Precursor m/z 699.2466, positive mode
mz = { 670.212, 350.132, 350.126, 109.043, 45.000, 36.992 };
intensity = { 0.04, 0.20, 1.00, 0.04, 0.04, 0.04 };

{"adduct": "[2M+H]+", "neutral_mass": "349.1193", "formula": "C17H20ClN3O3", "fragments": "350.126 C17H21ClN3O3+", "groups": "urea; benzene ring; pyrrolidine; aryl chloride", "smiles": "CCc1onc(C)c1NC(=O)N1CCC(Oc2ccccc2Cl)C1", "instrument": "Bruker timsTOF Pro 2", "collision_energy": "40 eV", "ccs": "245.4"}
